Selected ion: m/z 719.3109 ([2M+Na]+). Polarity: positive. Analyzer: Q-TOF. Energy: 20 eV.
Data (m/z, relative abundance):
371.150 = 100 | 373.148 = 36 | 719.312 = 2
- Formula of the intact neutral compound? C19H25ClN2O2
- Ion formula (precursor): C38H50Cl2N4NaO4+
